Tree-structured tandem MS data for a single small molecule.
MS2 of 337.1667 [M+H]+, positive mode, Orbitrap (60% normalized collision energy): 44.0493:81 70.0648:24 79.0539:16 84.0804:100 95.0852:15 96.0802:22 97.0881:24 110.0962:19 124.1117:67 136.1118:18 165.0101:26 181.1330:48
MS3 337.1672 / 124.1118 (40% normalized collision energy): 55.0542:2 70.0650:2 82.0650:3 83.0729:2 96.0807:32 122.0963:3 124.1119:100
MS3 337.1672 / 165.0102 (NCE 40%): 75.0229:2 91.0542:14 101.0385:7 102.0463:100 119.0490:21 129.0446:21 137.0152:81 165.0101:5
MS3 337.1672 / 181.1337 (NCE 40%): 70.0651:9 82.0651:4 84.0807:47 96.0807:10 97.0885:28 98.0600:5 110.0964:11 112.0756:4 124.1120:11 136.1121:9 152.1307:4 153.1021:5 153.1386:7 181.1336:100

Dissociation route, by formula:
C18H26ClN2O2+, minus C10H12ClNO2 gives C8H14N+
C18H26ClN2O2+, minus C9H20N2O gives C9H6ClO+
C18H26ClN2O2+, minus C8H9ClO gives C10H17N2O+
FORMULA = C18H25ClN2O2
SMILES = CN1CCCC1C1CCCN1C(=O)CC(O)c1ccc(Cl)cc1
